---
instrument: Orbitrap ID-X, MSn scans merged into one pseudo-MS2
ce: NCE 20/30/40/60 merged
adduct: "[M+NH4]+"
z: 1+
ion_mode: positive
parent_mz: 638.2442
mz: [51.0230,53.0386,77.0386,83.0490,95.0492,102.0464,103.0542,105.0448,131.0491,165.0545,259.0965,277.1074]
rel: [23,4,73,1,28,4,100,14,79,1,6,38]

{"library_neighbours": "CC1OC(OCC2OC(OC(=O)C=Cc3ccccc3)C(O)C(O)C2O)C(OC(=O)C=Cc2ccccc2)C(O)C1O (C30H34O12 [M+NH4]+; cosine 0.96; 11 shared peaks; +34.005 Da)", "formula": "C30H36O14", "diagnostic_ions": "77.0386 = phenyl", "rdbe": "13", "class": "Lipids and lipid-like molecules > Prenol lipids > Terpene glycosides", "groups": "ester, ketone, alcohol, glycoside, benzene ring", "smiles": "CC1=CC(=O)C2(OC3OC(C)C(O)C(O)C3OC(=O)C=Cc3ccccc3)C=COC(OC3OC(CO)C(O)C(O)C3O)C12"}
